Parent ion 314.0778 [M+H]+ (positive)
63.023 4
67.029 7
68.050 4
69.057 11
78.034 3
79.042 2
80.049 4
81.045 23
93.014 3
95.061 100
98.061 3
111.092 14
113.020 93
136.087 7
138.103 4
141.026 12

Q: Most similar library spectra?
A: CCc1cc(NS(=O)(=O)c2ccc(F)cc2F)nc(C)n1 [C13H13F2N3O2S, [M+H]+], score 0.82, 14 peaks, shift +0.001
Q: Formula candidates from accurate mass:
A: C12H12FN3O6 (-1.6 ppm), C15H11N3O5 (+2.1 ppm), C16H7N7O (-2.2 ppm), C13H13F2N3O2S (+2.8 ppm), C15H11F4NO2 (-6.6 ppm); 58 CHNOPSFCl formulas within 10 ppm
Q: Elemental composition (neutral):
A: C13H13F2N3O2S
Q: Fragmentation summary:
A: 136.087 C7H10N3+, 113.020 C6H3F2+, 95.061 C5H7N2+
Q: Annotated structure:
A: CCc1cc(NS(=O)(=O)c2ccc(F)c(F)c2)nc(C)n1
Q: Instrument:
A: Bruker timsTOF Pro 2
Q: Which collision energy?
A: 60 eV
Q: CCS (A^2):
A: 170.8
